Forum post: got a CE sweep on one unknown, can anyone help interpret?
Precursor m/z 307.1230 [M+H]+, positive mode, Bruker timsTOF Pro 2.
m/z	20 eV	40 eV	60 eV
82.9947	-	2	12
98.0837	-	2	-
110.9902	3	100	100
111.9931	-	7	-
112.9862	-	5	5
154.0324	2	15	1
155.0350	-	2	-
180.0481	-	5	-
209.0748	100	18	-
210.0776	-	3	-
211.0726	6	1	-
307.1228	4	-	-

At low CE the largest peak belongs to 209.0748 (C10H13N2OS+); by high CE, 110.9902 (C5H3OS+) is largest.
{"fragments": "209.0748 C10H13N2OS+; 154.0324 C7H8NOS+; 110.9902 C5H3OS+; 82.9947 C4H3S+", "formula": "C14H18N4O2S", "smiles": "CCc1nnc(CN2CCN(C(=O)c3ccsc3)CC2)o1"}
